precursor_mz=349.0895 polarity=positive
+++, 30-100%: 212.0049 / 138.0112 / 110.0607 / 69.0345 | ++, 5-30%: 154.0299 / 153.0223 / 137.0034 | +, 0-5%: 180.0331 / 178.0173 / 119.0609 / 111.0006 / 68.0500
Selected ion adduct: [M+H]+
Molecular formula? C16H17ClN4OS
Which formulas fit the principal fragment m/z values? 212.0049 C8H7ClN3S+, 111.0006 C4H3N2S+, 110.0607 C6H8NO+, 68.0500 C4H6N+
Compound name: 3-(3-chlorophenyl)-5-{[(2,5-dimethyl-1,3-oxazol-4-yl)methyl]sulfanyl}-4-ethyl-4H-1,2,4-triazole
Elucidated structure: CCn1c(SCc2nc(C)oc2C)nnc1-c1cccc(Cl)c1
Which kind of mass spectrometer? Bruker timsTOF Pro 2
Collision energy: 60 eV
Collision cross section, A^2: 182.5
